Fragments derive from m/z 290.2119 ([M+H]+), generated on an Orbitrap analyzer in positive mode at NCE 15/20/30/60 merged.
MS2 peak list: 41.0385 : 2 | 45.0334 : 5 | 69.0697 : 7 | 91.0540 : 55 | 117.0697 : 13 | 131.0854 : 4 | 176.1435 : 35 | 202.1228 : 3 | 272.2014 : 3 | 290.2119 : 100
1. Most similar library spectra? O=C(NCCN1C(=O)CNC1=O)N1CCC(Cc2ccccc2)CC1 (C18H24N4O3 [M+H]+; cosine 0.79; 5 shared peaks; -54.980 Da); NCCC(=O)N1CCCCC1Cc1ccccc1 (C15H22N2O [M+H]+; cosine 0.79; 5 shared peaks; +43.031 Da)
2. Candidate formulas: C11H27N7S (-0.8 ppm), C18H27NO2 (+1.5 ppm), C13H28ClN5 (+4.5 ppm); 4 CHNOPSFCl formulas within 5 ppm
3. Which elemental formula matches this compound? C18H27NO2
4. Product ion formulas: 202.1228 C13H16NO+; 176.1435 C12H18N+; 131.0854 C10H11+; 117.0697 C9H9+; 91.0540 C7H7+; 69.0697 C5H9+; 45.0334 C2H5O+
5. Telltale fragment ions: 91.0540 = benzyl/tropylium
6. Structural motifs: amide; alcohol; benzene ring; piperidine
7. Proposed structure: C1(Cc2ccccc2)CCN(C(=O)CC(O)C(C)C)CC1
